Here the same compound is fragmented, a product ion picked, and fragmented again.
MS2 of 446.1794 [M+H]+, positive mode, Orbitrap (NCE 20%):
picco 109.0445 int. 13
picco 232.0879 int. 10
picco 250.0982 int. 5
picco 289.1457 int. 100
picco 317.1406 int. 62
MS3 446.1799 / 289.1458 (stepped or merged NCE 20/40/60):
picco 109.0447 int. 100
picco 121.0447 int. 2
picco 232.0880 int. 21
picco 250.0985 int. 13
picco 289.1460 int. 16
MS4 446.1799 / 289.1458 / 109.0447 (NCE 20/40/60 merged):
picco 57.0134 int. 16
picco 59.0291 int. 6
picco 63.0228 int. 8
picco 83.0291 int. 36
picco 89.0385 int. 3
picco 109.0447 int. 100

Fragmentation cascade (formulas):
C22H23F3N5O2+, minus C7H5F2NO gives C15H18FN4O+, minus C8H12N4O gives C7H6F+
- Best-fit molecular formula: C22H22F3N5O2
- Top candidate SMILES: CCc1c(C(=O)N(CC)CC(=O)Nc2c(F)cccc2F)nnn1Cc1ccc(F)cc1
